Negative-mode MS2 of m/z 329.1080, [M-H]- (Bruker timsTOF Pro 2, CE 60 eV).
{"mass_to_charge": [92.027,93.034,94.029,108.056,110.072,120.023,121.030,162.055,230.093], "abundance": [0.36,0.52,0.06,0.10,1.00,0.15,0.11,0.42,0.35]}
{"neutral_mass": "330.1150", "precursor_ion": "C16H17N4O2S-", "fragments": "162.055 C9H8NO2-, 121.030 C7H5O2-, 94.029 C5H4NO-, 93.034 C6H5O-", "formula": "C16H18N4O2S", "rdbe": "10", "groups": "amide, phenol, benzene ring, piperazine", "smiles": "O=C(c1ccc(O)cc1)N1CCN(c2nnc(C3CC3)s2)CC1"}
